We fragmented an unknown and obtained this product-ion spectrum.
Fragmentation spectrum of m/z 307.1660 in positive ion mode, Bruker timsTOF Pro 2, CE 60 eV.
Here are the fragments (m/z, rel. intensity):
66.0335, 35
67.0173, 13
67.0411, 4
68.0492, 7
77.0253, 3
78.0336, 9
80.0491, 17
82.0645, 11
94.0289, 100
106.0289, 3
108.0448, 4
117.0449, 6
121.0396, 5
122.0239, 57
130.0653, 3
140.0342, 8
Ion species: [M+H]+
Identify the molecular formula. C16H22N2O4
Connectivity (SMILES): COC1CC(CO)N(C(=O)c2ccnc(OC3CCC3)c2)C1
